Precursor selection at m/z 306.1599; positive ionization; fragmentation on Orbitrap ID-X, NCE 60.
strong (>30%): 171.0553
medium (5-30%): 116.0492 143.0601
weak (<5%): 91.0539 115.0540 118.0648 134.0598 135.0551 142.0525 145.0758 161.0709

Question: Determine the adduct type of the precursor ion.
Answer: [M+H]+
Question: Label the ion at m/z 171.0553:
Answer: C10H7N2O+
Question: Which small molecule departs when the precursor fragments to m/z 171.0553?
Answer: C9H13N
Question: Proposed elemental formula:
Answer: C19H19N3O
Question: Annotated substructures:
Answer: amide, benzene ring, pyrazole
Question: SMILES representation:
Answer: CC(C)c1cccc(NC(=O)c2ccc(-n3cccn3)cc2)c1
Question: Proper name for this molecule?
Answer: N-(3-isopropylphenyl)-4-(1H-pyrazol-1-yl)benzamide
